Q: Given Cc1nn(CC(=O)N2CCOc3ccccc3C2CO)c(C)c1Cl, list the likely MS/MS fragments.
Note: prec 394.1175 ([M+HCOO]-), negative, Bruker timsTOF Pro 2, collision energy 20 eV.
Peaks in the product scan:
212.059 : 0.56 <C9H11ClN3O->
221.106 : 0.07
222.116 : 0.08
318.101 : 1.00 <C16H17ClN3O2->
348.108 : 0.04
394.116 : 0.13
CCS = 192.8
